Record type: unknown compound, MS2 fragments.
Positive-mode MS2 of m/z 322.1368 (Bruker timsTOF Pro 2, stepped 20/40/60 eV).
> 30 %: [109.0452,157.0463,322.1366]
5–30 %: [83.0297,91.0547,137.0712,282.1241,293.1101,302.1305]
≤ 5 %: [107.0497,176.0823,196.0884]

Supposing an [M+H]+ ion, M works out to 322.1368 - 1.0073 = 321.1295 Da.
Got 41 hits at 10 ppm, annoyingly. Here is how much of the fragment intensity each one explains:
C13H18F3N3O3 -1.6 ppm, 80%
C16H17F2N3O2 +2.0 ppm, 92%
C11H18ClF2N7 +4.7 ppm, 81%
C9H14F3N9O +6.8 ppm, 81%
C13H21F2N3O2S -8.5 ppm, 80%
Scoring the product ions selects C16H17F2N3O2 (mass error +2.0 ppm, RDBE 9).
Candidate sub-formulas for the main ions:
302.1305 C16H17FN3O2+, loss of hydrogen fluoride (FH)
293.1101 C15H15F2N2O2+, loss of CH3N
282.1241 C16H16N3O2+, loss of F2H2
157.0463 C8H7F2O+, loss of C8H11N3O
137.0712 C7H9N2O+, loss of C9H9F2NO
109.0452 C7H6F+, loss of C9H12FN3O2
107.0497 C7H7O+, loss of C9H11F2N3O
91.0547 C7H7+, loss of C9H11F2N3O2; benzyl/tropylium
Result: 3-{[2-(difluoromethoxy)phenyl]methyl}-3H,4H,5H,6H,7H,8H,9H-pyrimido[4,5-d]azepin-4-one | C16H17F2N3O2 | O=c1c2c(ncn1Cc1ccccc1OC(F)F)CCNCC2
